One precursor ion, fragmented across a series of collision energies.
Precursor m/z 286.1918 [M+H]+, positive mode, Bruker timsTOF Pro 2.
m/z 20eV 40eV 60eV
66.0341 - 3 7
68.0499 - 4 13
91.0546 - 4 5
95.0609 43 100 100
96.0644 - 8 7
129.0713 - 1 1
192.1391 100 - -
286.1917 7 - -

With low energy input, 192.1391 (C12H18NO+) is the prominent product ion; with high energy input, 95.0609 (C5H7N2+) is.
{"fragments": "192.1391 C12H18NO+, 95.0609 C5H7N2+, 68.0499 C4H6N+", "formula": "C17H23N3O", "smiles": "Cc1n[nH]cc1CNCC1CCCOC1c1ccccc1", "name": "[(3-methyl-1H-pyrazol-4-yl)methyl][(2-phenyloxan-3-yl)methyl]amine"}
